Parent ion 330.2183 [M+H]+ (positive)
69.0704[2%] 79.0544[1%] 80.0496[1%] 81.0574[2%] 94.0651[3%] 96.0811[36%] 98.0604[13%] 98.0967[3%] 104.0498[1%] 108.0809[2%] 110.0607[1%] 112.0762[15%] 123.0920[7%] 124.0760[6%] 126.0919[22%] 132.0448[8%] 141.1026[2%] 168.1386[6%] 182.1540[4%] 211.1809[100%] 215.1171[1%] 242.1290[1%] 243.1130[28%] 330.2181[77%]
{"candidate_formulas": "C19H27N3O2 (+2.1 ppm), C9H28FN9OS (-3.4 ppm), C14H27F4N3O (+6.1 ppm), C12H24FN9O (+6.8 ppm); 19 CHNOPSFCl formulas within 10 ppm", "formula": "C19H27N3O2", "smiles": "CC(C)C(C)NC(=O)C1CCN(Cc2nc3ccccc3o2)CC1", "instrument": "Bruker timsTOF Pro 2", "collision_energy": "stepped 20/40/60 eV", "ccs": "186.1"}
